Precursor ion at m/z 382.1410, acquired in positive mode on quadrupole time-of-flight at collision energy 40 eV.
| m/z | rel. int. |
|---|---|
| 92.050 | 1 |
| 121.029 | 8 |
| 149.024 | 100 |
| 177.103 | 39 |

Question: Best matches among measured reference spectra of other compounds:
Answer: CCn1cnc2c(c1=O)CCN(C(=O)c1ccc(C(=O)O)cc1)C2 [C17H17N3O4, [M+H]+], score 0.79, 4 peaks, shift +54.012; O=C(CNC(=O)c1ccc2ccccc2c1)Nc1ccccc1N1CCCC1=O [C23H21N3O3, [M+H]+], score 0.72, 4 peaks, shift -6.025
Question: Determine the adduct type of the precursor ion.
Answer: [M+H]+
Question: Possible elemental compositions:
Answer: C9H22ClF2N7O5 (-0.5 ppm), C20H19N3O5 (+3.3 ppm), C16H23F3NO4P (+5.4 ppm), C11H25ClFN3O8 (+6.0 ppm), C13H24FN5O3S2 (+8.6 ppm); 112 CHNOPSFCl formulas within 10 ppm
Question: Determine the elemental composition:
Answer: C20H19N3O5
Question: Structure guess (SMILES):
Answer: O=C(CNC(=O)c1ccc2c(c1)OCO2)Nc1cccc(N2CCCC2=O)c1
